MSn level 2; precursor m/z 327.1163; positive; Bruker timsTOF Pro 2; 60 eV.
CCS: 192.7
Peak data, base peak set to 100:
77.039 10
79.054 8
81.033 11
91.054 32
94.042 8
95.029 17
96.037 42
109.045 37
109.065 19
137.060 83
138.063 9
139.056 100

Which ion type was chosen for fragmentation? [M+H]+
Monoisotopic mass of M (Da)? 326.1078
Ion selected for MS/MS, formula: C15H17F2N2O4+
List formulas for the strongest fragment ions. 139.056 C8H8FO+, 137.060 C8H9O2+, 109.045 C7H6F+
m/z 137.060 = C8H9O2+
Q: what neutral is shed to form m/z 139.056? C7H9FN2O3
Peaks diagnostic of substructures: 91.054 = benzyl/tropylium; 77.039 = phenyl
Which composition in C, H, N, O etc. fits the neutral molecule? C15H16F2N2O4
Double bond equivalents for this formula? 8
Functional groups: methoxy, urea, benzene ring, furan
Proposed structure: COc1ccc(CNC(=O)NCc2ccco2)c(OC(F)F)c1
Which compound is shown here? 1-{[2-(difluoromethoxy)-4-methoxyphenyl]methyl}-3-[(furan-2-yl)methyl]urea
